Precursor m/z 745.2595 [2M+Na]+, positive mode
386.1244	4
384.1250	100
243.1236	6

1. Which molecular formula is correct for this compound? C19H23NO4S
2. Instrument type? Bruker timsTOF Pro 2
3. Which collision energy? 20/40/60 eV combined
4. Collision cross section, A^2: 271.8
